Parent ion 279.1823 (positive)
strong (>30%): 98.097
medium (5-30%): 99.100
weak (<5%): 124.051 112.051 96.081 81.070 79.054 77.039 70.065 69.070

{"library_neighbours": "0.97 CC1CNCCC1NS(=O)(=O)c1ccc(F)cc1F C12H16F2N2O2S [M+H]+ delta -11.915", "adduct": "[M+H]+", "formula": "C14H22N4O2", "fragments": "112.051 C4H6N3O+, 98.097 C6H12N+, 81.070 C6H9+, 69.070 C5H9+", "groups": "amide; piperidine; pyrimidine", "smiles": "CCOc1cc(NCC2CCN(C(C)=O)CC2)ncn1", "instrument": "Bruker timsTOF Pro 2", "collision_energy": "60 eV", "ccs": "163.5"}
